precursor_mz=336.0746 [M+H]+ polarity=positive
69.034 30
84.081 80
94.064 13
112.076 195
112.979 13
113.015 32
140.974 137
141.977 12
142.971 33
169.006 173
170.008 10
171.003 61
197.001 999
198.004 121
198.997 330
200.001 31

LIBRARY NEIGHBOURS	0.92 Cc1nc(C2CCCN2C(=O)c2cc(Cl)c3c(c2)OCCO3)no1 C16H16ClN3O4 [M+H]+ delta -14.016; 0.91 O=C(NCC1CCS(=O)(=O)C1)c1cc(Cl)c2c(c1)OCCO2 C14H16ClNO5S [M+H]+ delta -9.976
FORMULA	C15H14ClN3O4
SMILES	O=C(c1cc(Cl)c2c(c1)OCCO2)N1CCCC1c1ncon1
INSTRUMENT	Bruker timsTOF Pro 2
COLLISION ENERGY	40 eV
CCS	174.9
